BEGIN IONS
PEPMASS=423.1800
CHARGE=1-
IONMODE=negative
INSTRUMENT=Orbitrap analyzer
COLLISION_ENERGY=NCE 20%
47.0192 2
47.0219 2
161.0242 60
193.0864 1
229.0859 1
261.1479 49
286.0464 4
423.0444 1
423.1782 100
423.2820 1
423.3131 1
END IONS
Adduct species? [M-H]-. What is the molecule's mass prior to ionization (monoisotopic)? 424.1886. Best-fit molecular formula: C25H28O6. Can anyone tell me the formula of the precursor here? C25H27O6-. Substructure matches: ketone, phenol, benzene ring, prenyl. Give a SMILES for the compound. CC(C)=CCc1c(O)c(CC=C(C)C)c2c(c1O)C(=O)C(c1ccc(O)cc1O)CO2. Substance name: Orientanol E. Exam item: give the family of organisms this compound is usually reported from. Fabaceae.
